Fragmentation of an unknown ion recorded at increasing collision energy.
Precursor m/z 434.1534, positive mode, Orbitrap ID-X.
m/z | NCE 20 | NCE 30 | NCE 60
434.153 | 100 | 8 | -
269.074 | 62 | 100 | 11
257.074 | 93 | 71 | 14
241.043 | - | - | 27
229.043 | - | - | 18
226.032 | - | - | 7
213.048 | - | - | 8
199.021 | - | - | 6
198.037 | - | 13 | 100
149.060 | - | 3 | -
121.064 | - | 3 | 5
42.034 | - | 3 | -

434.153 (C24H24N3O3S+) dominates at low energy and 198.037 (C12H8NS+) at high energy.
- Adduct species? [M+H]+
- Which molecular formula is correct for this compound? C24H23N3O3S
- Putative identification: N-[(6-ETHYL-5-OXO-5,6-DIHYDROPYRIDO[2,3-B][1,5]BENZOTHIAZEPIN-9-YL)METHYL]-2-(3-METHYLPHENOXY)ACETAMIDE
- Suggested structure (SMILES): c12ccc(CNC(=O)COc3cccc(C)c3)cc1Sc1ncccc1C(=O)N2CC
